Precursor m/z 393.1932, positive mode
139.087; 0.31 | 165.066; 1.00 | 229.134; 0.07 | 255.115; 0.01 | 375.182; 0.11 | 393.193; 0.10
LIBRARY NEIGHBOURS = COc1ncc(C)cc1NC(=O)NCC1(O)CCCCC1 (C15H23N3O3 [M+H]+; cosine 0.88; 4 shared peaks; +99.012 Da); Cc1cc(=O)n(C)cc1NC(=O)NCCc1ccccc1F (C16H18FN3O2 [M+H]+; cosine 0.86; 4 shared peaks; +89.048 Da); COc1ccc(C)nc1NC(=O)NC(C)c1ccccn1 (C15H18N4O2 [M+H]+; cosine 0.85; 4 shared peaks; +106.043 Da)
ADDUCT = [M+H]+
NEUTRAL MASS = 392.1848
FORMULA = C22H24N4O3
NAME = (2S,3S)-2-(1-benzyl-1H-pyrazol-4-yl)-N-(1-ethyl-4-oxo-1,4-dihydropyridin-3-yl)oxolane-3-carboxamide
SMILES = CCn1ccc(=O)c(NC(=O)C2CCOC2c2cnn(Cc3ccccc3)c2)c1
INSTRUMENT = Bruker timsTOF Pro 2
COLLISION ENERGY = 20 eV
CCS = 189.0
